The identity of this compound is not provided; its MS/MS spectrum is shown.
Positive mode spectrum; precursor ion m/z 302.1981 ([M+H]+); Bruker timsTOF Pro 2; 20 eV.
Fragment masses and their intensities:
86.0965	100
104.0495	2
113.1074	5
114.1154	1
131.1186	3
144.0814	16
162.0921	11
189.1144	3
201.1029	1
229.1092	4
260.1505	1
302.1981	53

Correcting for [M+H]+, the parent compound comes out at 302.1981 - 1.0073 = 301.1908 Da.
At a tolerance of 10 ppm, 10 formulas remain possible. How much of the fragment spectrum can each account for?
C8H25ClFN9 +0.9 ppm, 81%
C16H23N5O +1.9 ppm, 100%
C14H28N3O2P -3.6 ppm, 79%
C15H28ClN3O -4.2 ppm, 79%
Note: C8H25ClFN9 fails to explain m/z 131.1186, but C16H23N5O accounts for it as C6H15N2O+.
Most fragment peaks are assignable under C16H23N5O, so it is kept (+1.9 ppm, RDBE 8).
Diagnostic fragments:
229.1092 C12H13N4O+, loss of C4H11N
189.1144 C10H13N4+, loss of C6H11NO
131.1186 C6H15N2O+, loss of C10H9N3
113.1074 C6H13N2+, loss of C10H11N3O
86.0965 C5H12N+, loss of C11H12N4O
The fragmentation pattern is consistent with CC(NC(=O)CN(C)C(C)C)c1cn(-c2ccccc2)nn1, formula C16H23N5O.
